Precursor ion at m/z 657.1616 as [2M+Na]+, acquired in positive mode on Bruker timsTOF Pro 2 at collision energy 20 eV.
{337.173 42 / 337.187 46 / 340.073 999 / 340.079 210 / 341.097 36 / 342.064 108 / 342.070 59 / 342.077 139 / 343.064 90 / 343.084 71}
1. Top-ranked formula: C14H20ClNO3S
